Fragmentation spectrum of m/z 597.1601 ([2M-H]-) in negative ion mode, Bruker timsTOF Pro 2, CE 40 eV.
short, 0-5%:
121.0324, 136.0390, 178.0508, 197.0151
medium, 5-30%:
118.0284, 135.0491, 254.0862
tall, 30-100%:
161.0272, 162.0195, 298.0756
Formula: C13H17NO5S
Smiles: CC(C)(C)S(=O)(=O)CC(=O)Nc1cccc(C(=O)O)c1
Name: 3-[2-(2-methylpropane-2-sulfonyl)acetamido]benzoic acid
